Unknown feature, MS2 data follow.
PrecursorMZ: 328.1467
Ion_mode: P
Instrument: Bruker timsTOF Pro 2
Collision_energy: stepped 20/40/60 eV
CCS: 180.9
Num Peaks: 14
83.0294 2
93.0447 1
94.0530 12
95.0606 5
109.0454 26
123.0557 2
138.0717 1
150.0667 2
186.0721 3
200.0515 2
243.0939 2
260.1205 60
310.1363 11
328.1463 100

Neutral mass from [M+H]+: 328.1467 - 1.0073 = 327.1394 Da.
Formula: C18H18FN3O2, +3.4 ppm, RDBE 11 (one of 41 candidates at 10 ppm).
Subformula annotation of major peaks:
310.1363 C18H17FN3O+, loss of water (H2O)
260.1205 C14H15FN3O+, loss of C4H4O
109.0454 C7H6F+, loss of C11H13N3O2; fluorobenzyl
95.0606 C5H7N2+, loss of C13H12FNO2
94.0530 C5H6N2+, loss of C13H13FNO2
Here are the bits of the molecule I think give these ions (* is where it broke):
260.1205 *Nc1cc(C(=O)N(C)Cc2ccccc2F)ccn1
109.0454 *Cc1ccccc1F
95.0606 *Nc1cc(*)ccn1
94.0530 *Nc1cc(*)ccn1
Compound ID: 2-cyclopropaneamido-N-[(2-fluorophenyl)methyl]-N-methylpyridine-4-carboxamide; molecular formula C18H18FN3O2; SMILES CN(Cc1ccccc1F)C(=O)c1ccnc(NC(=O)C2CC2)c1
